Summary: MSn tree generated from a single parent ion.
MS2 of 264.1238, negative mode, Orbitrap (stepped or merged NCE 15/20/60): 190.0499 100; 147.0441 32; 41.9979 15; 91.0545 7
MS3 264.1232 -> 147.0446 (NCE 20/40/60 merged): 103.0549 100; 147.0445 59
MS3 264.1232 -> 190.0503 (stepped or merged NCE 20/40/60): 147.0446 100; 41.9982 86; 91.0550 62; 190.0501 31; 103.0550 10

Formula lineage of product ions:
C14H18NO4- -(C5H11NO2)-> C9H7O2-
C14H18NO4- -(C4H10O)-> C10H8NO3-
Question: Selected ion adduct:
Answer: [M-H]-
Question: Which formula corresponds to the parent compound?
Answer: C14H19NO4
Question: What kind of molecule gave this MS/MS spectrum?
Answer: Amino acids, peptides, and analogues
Question: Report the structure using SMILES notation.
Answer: CC(C)(C)OC(=O)NC(Cc1ccccc1)C(=O)O
